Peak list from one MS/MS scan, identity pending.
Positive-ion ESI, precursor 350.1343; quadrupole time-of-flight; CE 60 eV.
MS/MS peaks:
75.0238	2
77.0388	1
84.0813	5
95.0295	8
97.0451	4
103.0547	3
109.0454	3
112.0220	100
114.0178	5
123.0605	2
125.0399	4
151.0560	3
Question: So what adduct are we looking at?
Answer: [M+H]+
Question: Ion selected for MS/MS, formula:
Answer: C17H21FN3O2S+
Question: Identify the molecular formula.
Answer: C17H20FN3O2S
Question: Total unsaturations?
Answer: 9
Question: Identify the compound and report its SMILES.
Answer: CC(NC(=O)N1CCC(Oc2ccc(F)cc2)CC1)c1nccs1
